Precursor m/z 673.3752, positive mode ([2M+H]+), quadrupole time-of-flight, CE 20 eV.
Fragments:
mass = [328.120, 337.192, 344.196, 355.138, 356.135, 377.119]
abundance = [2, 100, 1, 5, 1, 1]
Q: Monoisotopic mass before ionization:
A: 336.1838
Q: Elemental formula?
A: C21H24N2O2
Q: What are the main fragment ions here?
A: 337.192 C21H25N2O2+
Q: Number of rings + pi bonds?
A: 11
Q: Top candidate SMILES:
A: O=C(c1cc[nH]c(=O)c1)N1CCCC1CC1CCCc2ccccc21
